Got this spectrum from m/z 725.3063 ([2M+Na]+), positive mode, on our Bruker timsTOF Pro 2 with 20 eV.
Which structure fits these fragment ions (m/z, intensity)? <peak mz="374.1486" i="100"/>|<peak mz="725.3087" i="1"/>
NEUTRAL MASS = 351.1583
FORMULA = C20H21N3O3
